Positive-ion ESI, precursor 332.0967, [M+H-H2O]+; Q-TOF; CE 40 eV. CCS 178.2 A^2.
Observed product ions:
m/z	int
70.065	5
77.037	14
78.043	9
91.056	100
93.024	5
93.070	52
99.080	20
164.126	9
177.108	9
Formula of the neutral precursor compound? C17H19NO5S
Proposed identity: 2-{2-[(2-methoxy-5-methylbenzenesulfonamido)methyl]phenyl}acetic acid
Proposed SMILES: COc1ccc(C)cc1S(=O)(=O)NCc1ccccc1CC(=O)O
